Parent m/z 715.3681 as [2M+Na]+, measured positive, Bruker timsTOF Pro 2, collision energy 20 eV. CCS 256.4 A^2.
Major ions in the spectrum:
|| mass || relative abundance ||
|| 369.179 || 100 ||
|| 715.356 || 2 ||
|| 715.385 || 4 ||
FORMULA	C19H26N2O4
